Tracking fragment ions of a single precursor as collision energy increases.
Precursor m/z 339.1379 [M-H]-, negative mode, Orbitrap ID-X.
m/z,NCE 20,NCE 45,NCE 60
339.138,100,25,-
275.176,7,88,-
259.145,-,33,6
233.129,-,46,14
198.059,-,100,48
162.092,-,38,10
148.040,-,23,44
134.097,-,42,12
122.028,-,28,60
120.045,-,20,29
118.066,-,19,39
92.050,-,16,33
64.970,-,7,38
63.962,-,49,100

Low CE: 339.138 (C16H23N2O4S-) most intense. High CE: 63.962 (O2S-) most intense.
Q: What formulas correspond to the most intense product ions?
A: 198.059 C9H12NO2S-, 162.092 C10H12NO-, 134.097 C9H12N-, 122.028 C3H8NO2S-, 120.045 C7H6NO-, 118.066 C8H8N-, 92.050 C6H6N-, 64.970 HO2S-
Q: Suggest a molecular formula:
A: C16H24N2O4S
Q: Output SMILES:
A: CC(C)NS(=O)(=O)c1ccc(C(=O)N2CCC(C)C(O)C2)cc1
